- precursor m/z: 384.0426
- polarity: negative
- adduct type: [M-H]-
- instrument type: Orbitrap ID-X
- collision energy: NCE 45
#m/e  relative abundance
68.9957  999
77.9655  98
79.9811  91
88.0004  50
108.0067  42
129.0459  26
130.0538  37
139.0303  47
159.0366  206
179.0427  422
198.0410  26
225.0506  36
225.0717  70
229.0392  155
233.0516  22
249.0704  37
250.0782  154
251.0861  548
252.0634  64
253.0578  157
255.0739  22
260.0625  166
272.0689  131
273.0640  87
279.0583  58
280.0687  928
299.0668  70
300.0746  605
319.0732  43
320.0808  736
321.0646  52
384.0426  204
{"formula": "C16H11F4N3O2S", "groups": "sulfonamide, benzene ring, pyrazole, trifluoromethyl, aryl fluoride", "name": "Mavacoxib", "smiles": "NS(=O)(=O)c1ccc(-n2nc(C(F)(F)F)cc2-c2ccc(F)cc2)cc1"}
